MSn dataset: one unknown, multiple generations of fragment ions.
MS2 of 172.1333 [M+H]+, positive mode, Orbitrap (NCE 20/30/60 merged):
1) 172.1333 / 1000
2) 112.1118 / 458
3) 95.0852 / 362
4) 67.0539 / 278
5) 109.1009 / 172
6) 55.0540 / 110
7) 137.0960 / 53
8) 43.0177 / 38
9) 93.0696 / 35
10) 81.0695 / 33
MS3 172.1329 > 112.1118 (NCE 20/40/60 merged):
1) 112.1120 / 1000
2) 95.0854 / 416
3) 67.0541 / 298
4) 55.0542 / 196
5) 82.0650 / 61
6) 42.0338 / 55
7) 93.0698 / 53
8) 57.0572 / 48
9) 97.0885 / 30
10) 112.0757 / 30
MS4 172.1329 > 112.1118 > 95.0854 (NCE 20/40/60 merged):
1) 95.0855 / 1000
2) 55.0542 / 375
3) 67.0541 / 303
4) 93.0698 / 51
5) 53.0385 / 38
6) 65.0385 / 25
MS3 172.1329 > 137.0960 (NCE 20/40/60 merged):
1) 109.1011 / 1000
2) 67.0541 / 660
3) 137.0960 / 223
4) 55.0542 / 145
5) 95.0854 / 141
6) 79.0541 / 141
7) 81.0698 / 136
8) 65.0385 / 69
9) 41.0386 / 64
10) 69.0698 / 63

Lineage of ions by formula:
C9H18NO2+ -(C2H4O2)-> C7H14N+ -(H3N)-> C7H11+
C9H18NO2+ -(H5NO)-> C9H13O+
{"formula": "C9H17NO2", "smiles": "C1CC(C)(CC(=O)O)NC1(C)C"}
